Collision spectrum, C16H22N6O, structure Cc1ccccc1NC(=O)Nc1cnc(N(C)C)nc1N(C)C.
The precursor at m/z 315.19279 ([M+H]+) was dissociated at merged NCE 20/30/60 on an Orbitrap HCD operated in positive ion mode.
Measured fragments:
57.06951	3
121.02791	2
137.08173	2
138.06567	3
138.08956	2
139.09734	3
149.05933	3
151.09738	4
164.06882	12
165.10052	3
167.11618	3
178.07210	3
180.12405	11
182.13984	9
193.09543	10
208.11913	100
315.19316	72
